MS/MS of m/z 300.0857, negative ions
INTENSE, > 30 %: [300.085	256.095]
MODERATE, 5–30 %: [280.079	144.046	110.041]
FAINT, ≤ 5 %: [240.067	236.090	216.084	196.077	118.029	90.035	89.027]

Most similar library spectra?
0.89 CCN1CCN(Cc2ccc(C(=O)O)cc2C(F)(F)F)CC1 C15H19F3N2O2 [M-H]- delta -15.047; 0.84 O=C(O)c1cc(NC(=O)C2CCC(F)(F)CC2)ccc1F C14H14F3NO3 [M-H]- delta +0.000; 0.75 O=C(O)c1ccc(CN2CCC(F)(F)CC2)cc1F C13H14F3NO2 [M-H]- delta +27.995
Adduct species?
[M-H]-
Determine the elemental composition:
C14H14F3NO3
Identified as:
3-(4,4-difluorocyclohexaneamido)-4-fluorobenzoic acid
Please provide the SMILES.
O=C(O)c1ccc(F)c(NC(=O)C2CCC(F)(F)CC2)c1
MS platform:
Bruker timsTOF Pro 2
Which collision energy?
20/40/60 eV combined
Collision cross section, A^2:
174.1
